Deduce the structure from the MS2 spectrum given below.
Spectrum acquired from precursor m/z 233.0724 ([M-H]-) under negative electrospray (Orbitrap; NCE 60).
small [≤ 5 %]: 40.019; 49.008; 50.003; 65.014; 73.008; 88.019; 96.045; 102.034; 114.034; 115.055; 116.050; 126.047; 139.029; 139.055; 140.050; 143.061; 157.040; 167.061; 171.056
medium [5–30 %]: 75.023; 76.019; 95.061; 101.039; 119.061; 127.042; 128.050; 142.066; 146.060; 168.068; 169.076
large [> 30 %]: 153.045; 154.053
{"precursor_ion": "C12H10FN2O2-", "formula": "C12H11FN2O2", "smiles": "c1(-n2nc(C)cc2C)ccc(C(=O)O)cc1F"}
